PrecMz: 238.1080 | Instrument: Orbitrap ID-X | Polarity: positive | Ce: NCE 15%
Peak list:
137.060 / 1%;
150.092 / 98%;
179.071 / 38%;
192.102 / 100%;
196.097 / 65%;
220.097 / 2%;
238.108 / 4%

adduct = [M+H]+
candidate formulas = C9H16FNO5 (-2.2 ppm), C12H15NO4 (+2.6 ppm), C13H11N5 (-3.0 ppm), C10H17F2NOS (+3.5 ppm)
formula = C12H15NO4
fragments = 196.097 C10H14NO3+; 192.102 C11H14NO2+; 150.092 C9H12NO+
neutral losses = C2H2O (ketene) to 196.097; CH2O2 (formic acid (or H2O + CO)) to 192.102
class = Amino acids, peptides, and analogues
groups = carboxylic acid, amide, methoxy, benzene ring
smiles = COc1ccc(CC(NC(C)=O)C(=O)O)cc1
name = 2-acetamido-3-(4-methoxyphenyl)propanoic Acid
